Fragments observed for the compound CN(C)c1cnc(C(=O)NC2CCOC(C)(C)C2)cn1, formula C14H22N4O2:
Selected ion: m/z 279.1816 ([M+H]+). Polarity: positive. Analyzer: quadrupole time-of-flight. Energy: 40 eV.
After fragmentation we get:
[150.067:1.00] "C7H8N3O+"
[95.061:0.82]
[122.072:0.31] "C6H8N3+"
[167.094:0.13] "C7H11N4O+"
[80.038:0.13] "C4H4N2+"
[279.182:0.05] "C14H23N4O2+"
[124.088:0.05] "C6H10N3+"
[140.082:0.03]
